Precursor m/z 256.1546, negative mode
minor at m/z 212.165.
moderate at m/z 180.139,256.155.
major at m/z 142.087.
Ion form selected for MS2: [M-H]-
Determine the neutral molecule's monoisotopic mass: 257.1627
Based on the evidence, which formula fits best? C13H23NO4
Structural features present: carboxylic acid; amide; methoxy; piperidine
Molecular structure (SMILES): COC(C)CCC(=O)N1CCCC(C)(C(=O)O)C1
Instrument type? Orbitrap ID-X
Which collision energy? NCE 30%
